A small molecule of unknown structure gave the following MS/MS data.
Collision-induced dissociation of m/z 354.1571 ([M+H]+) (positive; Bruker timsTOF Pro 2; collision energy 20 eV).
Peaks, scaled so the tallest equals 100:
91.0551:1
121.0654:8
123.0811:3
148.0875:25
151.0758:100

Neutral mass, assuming [M+H]+: 354.1571 - 1.0073 = 353.1498 Da.
Formula: C18H19N5O3, +2.9 ppm, RDBE 12 (one of 51 candidates at 10 ppm).
Subformula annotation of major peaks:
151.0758 C9H11O2+, loss of C9H9N5O
123.0811 C8H11O+, loss of C10H9N5O2
121.0654 C8H9O+, loss of C10H11N5O2
Explained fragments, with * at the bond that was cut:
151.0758 *Cc1cc(OC)ccc1OC
Record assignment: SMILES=c1(CC(=O)Nc2ccc(C)c(-n3cnnn3)c2)cc(OC)ccc1OC; formula=C18H19N5O3
Isomers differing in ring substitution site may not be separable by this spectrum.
